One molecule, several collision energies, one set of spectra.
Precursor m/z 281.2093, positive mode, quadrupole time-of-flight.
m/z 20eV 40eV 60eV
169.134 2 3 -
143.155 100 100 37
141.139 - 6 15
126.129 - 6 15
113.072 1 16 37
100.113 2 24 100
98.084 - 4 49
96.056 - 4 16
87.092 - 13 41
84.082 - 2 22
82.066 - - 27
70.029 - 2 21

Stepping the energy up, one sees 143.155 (C8H19N2+) lose its lead to 100.113 (C6H14N+).
Question: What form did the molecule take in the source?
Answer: [M+H]+
Question: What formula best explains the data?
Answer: C13H24N6O
Question: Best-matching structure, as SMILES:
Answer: CC(C)C1CN(C)CCN1C(=O)NCc1ncn(C)n1
